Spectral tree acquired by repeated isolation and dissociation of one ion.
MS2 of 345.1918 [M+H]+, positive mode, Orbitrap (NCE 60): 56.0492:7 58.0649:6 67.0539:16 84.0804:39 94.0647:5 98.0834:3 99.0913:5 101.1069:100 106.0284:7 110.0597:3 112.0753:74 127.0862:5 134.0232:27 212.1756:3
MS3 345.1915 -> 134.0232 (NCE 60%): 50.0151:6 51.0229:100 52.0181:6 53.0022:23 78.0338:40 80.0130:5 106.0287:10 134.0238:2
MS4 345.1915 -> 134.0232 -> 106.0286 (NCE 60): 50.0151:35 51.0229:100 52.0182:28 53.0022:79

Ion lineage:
C18H25N4O3+ -(C11H21N3O)-> C7H4NO2+ -(CO)-> C6H4NO+
{"formula": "C18H24N4O3", "smiles": "CN1CCN(C(=O)C2CCN(C(=O)c3cc4occc4[nH]3)CC2)CC1"}
